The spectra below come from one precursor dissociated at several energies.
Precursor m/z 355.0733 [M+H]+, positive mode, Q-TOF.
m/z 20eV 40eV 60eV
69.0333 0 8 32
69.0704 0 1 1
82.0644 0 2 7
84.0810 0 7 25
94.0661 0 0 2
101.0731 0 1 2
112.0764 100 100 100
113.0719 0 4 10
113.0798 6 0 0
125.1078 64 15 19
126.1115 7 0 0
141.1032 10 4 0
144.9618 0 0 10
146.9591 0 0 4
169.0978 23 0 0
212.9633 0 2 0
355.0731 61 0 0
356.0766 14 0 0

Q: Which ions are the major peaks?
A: 141.1032 C7H13N2O+, 125.1078 C7H13N2+, 113.0719 C5H9N2O+, 112.0764 C6H10NO+, 84.0810 C5H10N+, 69.0333 C4H5O+
Q: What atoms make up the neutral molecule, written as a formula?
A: C15H16Cl2N4O2
Q: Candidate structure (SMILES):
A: c1(-c2noc(N(C)CCN3CCCC3=O)n2)cc(Cl)cc(Cl)c1
